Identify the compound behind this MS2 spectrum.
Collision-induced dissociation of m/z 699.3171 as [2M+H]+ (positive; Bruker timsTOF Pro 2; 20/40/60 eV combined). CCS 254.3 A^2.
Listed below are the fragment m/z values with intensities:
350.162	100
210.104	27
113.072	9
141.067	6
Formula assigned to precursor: C38H39N10O4+
What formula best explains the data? C19H19N5O2
What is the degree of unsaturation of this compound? 13
Molecular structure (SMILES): c12ccccc1nc(-c1cccc(NC(=O)CN3CCCNC3=O)c1)[nH]2
